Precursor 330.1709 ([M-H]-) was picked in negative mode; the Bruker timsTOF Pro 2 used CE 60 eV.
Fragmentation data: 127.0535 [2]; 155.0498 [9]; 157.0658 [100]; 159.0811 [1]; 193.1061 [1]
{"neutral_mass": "331.1784", "formula": "C19H25NO4", "precursor_ion": "C19H24NO4-", "fragments": "157.0658 C11H9O-; 155.0498 C11H7O-", "smiles": "COCC1(C(=O)O)CCCN(C(=O)Cc2ccc3c(c2)CCC3)C1"}
